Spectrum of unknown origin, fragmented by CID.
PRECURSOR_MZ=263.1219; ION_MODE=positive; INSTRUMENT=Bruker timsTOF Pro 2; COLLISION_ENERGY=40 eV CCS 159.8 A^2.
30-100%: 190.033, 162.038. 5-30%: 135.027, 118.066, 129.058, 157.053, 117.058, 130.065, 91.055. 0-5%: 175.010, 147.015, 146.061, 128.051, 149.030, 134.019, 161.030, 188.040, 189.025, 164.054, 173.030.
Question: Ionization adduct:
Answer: [M+H]+
Question: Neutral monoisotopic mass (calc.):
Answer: 262.1140
Question: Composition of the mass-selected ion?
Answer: C14H19N2OS+
Question: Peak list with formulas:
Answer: 190.033 C10H8NOS+; 175.010 C9H5NOS+; 162.038 C9H8NS+; 147.015 C8H5NS+; 146.061 C9H8NO+
Question: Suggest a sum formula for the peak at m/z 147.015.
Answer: C8H5NS+
Question: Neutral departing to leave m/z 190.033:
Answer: C4H11N
Question: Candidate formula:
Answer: C14H18N2OS
Question: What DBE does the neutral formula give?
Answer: 7
Question: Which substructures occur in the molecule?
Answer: amide; thiophene
Question: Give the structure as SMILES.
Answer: Cc1ccc(-c2c[nH]cc2C(=O)N(C)C(C)C)s1
